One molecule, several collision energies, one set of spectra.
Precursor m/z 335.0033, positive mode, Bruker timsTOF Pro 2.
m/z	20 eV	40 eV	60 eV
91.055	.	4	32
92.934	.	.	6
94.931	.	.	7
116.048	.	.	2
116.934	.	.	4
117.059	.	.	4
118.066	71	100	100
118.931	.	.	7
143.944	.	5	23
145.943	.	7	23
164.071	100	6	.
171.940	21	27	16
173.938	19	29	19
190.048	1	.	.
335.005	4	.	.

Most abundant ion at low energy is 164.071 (C9H10NO2+); at high energy it is 118.066 (C8H8N+).
The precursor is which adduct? [M+H]+. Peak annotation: 171.940 C5H3BrNO+, 164.071 C9H10NO2+, 143.944 C4H3BrN+, 118.066 C8H8N+, 91.055 C7H7+. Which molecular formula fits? C14H11BrN2O3. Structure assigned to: 1-(4-bromo-1H-pyrrole-2-carbonyl)-2,3-dihydro-1H-indole-3-carboxylic acid. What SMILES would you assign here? O=C(O)C1CN(C(=O)c2cc(Br)c[nH]2)c2ccccc21.
